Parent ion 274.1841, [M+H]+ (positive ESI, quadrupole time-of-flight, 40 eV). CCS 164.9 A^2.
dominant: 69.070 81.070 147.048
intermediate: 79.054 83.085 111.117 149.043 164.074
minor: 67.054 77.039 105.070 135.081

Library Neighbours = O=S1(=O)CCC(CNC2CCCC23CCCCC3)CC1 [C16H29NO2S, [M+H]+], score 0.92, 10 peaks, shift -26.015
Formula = C14H27NO2S
Fragments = 147.048 C6H11O2S+, 81.070 C6H9+, 69.070 C5H9+
Rdbe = 2
Name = 4-{[(2-ethylcyclohexyl)amino]methyl}-1lambda6-thiane-1,1-dione
Smiles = CCC1CCCCC1NCC1CCS(=O)(=O)CC1
